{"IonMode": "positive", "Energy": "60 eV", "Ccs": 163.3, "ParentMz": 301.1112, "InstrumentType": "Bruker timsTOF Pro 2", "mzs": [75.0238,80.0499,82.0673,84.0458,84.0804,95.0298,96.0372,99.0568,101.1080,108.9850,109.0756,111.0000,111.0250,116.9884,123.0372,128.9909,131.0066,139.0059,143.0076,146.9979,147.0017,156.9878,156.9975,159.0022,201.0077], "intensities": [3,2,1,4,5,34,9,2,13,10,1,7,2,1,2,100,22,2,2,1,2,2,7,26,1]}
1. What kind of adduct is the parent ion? [M+H]+
2. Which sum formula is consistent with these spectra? C14H18ClFN2O2
3. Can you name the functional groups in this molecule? amide, secondary amine, benzene ring, aryl fluoride, aryl chloride
4. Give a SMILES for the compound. C(CC(=O)N1CCCNCC1)Oc1ccc(F)cc1Cl
